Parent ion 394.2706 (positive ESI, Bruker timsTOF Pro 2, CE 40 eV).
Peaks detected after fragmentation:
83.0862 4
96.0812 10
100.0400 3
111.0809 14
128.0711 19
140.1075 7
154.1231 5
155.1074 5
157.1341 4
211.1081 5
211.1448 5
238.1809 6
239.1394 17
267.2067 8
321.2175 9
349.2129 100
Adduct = [M+H]+
Neutral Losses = C2H7N (dimethylamine or ethylamine) to 349.2129
Formula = C21H35N3O4
Groups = amide, piperidine, morpholine
Smiles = CCCC1CC1C(=O)N1CCOC2(CCN(C(=O)CCC(=O)NCC)CC2)C1
